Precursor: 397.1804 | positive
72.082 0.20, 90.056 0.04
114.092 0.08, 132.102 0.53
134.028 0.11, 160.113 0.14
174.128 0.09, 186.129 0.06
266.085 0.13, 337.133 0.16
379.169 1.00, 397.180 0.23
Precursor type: [M+H]+
Neutral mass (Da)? 396.1719
What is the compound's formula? C19H28N2O5S
Resolved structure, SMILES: CC(C)N(CCC(=O)O)C(=O)CCc1ccc(S(=O)(=O)N2CCCC2)cc1
Can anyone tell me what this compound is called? 3-[N-(propan-2-yl)-3-[4-(pyrrolidine-1-sulfonyl)phenyl]propanamido]propanoic acid
MS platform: Bruker timsTOF Pro 2
Energy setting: 20/40/60 eV combined
Collision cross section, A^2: 182.5
